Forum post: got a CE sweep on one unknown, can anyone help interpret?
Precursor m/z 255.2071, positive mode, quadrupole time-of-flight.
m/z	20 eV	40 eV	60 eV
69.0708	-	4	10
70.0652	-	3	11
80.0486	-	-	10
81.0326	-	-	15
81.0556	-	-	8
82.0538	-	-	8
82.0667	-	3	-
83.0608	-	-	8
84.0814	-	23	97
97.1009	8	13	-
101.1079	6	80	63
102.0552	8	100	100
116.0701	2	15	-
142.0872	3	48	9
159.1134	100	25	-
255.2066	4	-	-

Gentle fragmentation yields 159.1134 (C7H15N2O2+) as the main ion, while stronger fragmentation makes 102.0552 (C4H8NO2+) the main ion.
Ion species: [M+H]+. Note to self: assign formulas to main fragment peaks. 159.1134 C7H15N2O2+; 142.0872 C7H12NO2+; 116.0701 C5H10NO2+; 102.0552 C4H8NO2+; 101.1079 C5H13N2+; 97.1009 C7H13+; 84.0814 C5H10N+; 81.0326 C5H5O+. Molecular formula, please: C14H26N2O2. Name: 2-[(3-methylcyclohexyl)oxy]-1-(2-methylpiperazin-1-yl)ethan-1-one. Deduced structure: CC1CCCC(OCC(=O)N2CCNCC2C)C1.
